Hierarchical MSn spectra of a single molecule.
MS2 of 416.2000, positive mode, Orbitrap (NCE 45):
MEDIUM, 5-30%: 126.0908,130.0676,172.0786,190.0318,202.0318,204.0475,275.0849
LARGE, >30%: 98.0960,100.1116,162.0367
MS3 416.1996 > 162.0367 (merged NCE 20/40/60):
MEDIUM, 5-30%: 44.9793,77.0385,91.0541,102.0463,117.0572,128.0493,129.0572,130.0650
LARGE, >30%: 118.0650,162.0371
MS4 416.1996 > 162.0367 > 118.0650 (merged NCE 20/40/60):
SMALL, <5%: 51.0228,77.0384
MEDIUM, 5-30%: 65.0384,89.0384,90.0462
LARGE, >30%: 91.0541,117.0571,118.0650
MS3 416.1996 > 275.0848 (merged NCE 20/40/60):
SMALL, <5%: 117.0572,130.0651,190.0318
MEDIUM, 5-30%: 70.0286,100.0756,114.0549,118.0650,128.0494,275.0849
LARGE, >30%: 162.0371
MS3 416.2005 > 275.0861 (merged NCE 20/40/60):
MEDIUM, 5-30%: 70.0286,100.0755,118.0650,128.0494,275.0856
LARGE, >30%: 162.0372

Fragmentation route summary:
C22H30N3O3S+ -(C13H22N2O3)-> C9H8NS+ -(CS)-> C8H8N+
C22H30N3O3S+ -(C8H15NO)-> C14H15N2O2S+
What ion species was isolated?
[M+H]+
Neutral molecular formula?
C22H29N3O3S
Structure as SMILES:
C1CCCCN(C(=O)CSc2cn(CC(=O)N3CCOCC3)c3ccccc23)C1
